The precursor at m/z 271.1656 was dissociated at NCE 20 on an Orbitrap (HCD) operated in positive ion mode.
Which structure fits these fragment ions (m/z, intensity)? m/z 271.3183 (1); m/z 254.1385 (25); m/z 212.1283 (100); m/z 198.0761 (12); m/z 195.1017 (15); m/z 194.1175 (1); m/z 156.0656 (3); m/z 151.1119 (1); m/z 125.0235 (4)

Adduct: [M+NH4]+
Neutral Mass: 253.1314
Formula: C13H19NO4
Class: Pyrans / Pyranones and derivatives
Np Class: Polyketides / Cyclic polyketides
Groups: amide; methoxy
Smiles: CCC(C)C(NC(C)=O)c1cc(OC)cc(=O)o1
Name: Campyrone A
